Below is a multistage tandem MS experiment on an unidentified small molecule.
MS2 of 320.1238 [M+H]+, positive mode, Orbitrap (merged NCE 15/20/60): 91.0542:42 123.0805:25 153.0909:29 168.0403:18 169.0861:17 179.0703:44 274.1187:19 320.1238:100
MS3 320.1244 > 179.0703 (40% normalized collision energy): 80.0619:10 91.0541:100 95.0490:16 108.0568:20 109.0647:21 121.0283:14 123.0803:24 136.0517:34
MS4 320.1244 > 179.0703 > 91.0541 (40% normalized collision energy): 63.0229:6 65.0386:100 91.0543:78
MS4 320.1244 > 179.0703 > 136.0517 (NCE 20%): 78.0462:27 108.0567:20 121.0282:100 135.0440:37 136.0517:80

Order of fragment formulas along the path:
C15H18N3O5+ -(C5H7N3O2)-> C10H11O3+ -(C3H4O3)-> C7H7+
C15H18N3O5+ -(C5H7N3O2)-> C10H11O3+ -(C2H3O)-> C8H8O2+
1. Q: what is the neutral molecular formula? C15H17N3O5
2. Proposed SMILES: COc1cc(C(=O)Nc2cnn(CC(=O)O)c2)cc(OC)c1C
